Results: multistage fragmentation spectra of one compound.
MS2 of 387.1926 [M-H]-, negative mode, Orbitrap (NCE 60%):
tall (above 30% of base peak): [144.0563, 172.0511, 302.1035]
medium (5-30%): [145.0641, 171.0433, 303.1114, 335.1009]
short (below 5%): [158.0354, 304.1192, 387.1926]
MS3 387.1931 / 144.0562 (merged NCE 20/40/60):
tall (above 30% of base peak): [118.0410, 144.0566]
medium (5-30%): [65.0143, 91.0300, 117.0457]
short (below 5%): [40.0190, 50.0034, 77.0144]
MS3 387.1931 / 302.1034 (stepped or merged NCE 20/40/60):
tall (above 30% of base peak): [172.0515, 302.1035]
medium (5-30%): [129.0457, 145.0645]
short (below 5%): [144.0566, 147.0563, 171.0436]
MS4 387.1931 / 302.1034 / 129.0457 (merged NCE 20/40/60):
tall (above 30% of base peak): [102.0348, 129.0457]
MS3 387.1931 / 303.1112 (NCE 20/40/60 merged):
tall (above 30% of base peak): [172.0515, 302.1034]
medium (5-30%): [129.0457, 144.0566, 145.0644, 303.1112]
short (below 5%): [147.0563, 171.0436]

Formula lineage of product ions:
C22H23N6O-, minus C14H17N3O gives C8H6N3-
C22H23N6O-, minus C5H11N gives C17H12N5O-, minus C9H7N3O gives C8H5N2-
C22H23N6O-, minus C5H10N gives C17H13N5O-
{"formula": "C22H24N6O", "smiles": "CC1CCCN1Cc1nc2ccc(NC(=O)c3ccc4c(cnn4C)c3)cc2[nH]1"}
